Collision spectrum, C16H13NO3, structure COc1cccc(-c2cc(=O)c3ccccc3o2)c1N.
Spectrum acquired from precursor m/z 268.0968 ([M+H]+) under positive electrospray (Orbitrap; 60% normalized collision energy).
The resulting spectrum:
strong (>30%): 121.0277 133.0516
medium (5-30%): 105.0566 148.0752 236.0708
weak (<5%): 65.0380 117.0566 134.0594 225.0785 252.0658
